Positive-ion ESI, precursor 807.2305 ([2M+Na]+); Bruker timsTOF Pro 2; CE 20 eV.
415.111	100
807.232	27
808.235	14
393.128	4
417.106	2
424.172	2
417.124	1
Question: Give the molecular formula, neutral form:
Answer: C17H15F3N6O2
Question: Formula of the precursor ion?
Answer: C34H30F6N12NaO4+
